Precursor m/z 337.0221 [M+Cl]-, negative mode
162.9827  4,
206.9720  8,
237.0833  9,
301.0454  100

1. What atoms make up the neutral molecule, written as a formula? C15H11FN2O2S
2. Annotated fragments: 301.0454 C15H10FN2O2S-
3. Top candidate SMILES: O=S(=O)(Nc1cccc(F)c1)c1ccc2ncccc2c1
4. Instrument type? Orbitrap ID-X
5. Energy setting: NCE 30%
